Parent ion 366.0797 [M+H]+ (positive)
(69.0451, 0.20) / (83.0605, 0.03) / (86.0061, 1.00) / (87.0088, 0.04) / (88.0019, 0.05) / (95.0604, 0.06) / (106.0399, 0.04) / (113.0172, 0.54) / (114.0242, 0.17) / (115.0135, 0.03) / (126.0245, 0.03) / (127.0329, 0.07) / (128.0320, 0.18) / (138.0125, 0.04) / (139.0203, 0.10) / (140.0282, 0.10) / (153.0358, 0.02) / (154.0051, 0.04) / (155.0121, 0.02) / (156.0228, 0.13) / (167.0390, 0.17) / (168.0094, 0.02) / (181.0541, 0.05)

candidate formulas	C15H13ClF5N3 (+1.7 ppm), C15H16ClN5O2S (+3.0 ppm), C14H15ClF3N3O3 (-8.2 ppm), C23H11NO4 (+9.9 ppm); 125 CHNOPSFCl formulas within 10 ppm
formula	C15H16ClN5O2S
smiles	COc1ccc(Cl)cc1NC(=O)CN(C)c1nn2cc(C)nc2s1
name	N-(5-chloro-2-methoxyphenyl)-2-[methyl({6-methylimidazo[2,1-b][1,3,4]thiadiazol-2-yl})amino]acetamide
instrument	Bruker timsTOF Pro 2
collision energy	60 eV
ccs	191.6
